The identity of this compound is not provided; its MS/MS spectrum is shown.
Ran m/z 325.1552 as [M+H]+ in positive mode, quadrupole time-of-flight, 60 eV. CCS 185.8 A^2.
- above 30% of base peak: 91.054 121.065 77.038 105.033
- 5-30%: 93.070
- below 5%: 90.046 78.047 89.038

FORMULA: C19H20N2O3
GROUPS: methoxy; benzene ring
SMILES: COC(c1ccccc1)c1nnc(COc2cc(C)cc(C)c2)o1
